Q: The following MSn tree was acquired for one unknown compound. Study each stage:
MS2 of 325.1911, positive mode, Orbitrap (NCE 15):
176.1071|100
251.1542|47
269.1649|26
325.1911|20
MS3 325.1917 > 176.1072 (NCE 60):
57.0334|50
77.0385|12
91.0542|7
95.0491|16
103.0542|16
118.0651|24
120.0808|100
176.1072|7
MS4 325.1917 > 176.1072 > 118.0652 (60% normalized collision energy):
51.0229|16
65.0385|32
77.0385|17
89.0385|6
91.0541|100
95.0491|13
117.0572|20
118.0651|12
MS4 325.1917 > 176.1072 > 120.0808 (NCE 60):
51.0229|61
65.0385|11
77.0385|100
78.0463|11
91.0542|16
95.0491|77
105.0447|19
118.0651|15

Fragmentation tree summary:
C20H25N2O2+ -(C9H11NO)-> C11H14NO+ -(C3H6O)-> C8H8N+
C20H25N2O2+ -(C9H11NO)-> C11H14NO+ -(C3H4O)-> C8H10N+
Adduct	[M+H]+
Formula	C20H24N2O2
Smiles	CCC(=O)N(CCN(C(=O)CC)c1ccccc1)c1ccccc1
